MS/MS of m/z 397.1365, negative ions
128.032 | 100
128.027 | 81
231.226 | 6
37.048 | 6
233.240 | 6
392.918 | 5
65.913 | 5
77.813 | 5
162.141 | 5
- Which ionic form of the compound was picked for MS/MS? [M+HCOO]-
- What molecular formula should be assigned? C21H18F2N2O
- Fragment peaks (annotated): 128.032 C6H4F2N-; 128.027 C9H4O-
- What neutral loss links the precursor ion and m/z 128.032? C16H15NO3
- Putative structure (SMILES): O=C(CNC(c1ccccc1)c1ccccc1)Nc1ccc(F)c(F)c1
- Putative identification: N-(3,4-difluorophenyl)-2-[(diphenylmethyl)amino]acetamide
- MS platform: Bruker timsTOF Pro 2
- Energy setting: 40 eV
- CCS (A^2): 273.7
